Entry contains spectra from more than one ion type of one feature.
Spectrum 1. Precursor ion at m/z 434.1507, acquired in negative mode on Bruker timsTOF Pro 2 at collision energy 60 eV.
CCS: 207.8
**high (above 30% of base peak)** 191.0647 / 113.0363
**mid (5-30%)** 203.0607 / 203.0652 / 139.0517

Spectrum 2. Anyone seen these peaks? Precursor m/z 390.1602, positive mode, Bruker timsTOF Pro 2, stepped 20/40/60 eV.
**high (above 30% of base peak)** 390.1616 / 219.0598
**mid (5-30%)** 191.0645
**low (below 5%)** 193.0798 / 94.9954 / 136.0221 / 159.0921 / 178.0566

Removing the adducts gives 389.1525 from 434.1507 as [M+HCOO]-; 389.1529 from 390.1602 as [M+H]+.
Question: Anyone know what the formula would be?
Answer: C18H23N5O3S
Question: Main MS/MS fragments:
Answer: from the [M+HCOO]- precursor, 203.0652 C11H11N2S-, 191.0647 C10H11N2S-, 139.0517 C6H7N2O2-, 113.0363 C4H5N2O2-
Question: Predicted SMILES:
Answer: CCc1nc(C)c2c(C)c(C(=O)N3CCN(CC(=O)NC)C(=O)C3)sc2n1
